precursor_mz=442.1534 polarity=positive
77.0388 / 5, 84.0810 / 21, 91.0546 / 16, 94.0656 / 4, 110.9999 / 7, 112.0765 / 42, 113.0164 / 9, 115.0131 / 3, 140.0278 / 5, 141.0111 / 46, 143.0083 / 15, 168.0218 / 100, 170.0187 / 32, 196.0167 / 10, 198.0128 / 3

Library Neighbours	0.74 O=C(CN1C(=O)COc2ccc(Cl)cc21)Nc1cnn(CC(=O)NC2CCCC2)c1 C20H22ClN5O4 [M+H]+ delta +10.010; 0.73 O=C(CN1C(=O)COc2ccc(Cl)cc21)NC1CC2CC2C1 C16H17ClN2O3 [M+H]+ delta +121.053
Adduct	[M+H]+
Formula	C23H24ClN3O4
Rdbe	13
Smiles	O=C(NCc1ccccc1)C1CCN(C(=O)CN2C(=O)COc3ccc(Cl)cc32)CC1
Instrument	Bruker timsTOF Pro 2
Collision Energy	60 eV
Ccs	198.5
